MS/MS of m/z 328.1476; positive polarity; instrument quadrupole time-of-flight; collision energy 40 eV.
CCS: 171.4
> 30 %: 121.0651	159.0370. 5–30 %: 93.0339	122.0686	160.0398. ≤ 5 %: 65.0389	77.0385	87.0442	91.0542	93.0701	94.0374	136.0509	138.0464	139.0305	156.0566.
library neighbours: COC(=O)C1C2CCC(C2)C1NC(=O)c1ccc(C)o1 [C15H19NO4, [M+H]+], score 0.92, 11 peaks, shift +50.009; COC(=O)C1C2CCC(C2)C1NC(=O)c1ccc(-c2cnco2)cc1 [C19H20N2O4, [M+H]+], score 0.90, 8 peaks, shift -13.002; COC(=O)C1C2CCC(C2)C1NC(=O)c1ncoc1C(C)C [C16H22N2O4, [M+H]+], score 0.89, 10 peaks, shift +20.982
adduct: [M+H]+
candidate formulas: C8H19F2N9OS (+0.6 ppm), C10H23ClFN7S (-1.5 ppm), C15H19F2N3O3 (+2.7 ppm), C15H22ClF4N (+8.0 ppm); 41 CHNOPSFCl formulas within 10 ppm
formula: C15H19F2N3O3
fragments: 159.0370 C6H5F2N2O+; 121.0651 C8H9O+; 93.0339 C6H5O+
smiles: COC(=O)C1C2CCC(C2)C1NC(=O)c1cnn(C)c1C(F)F
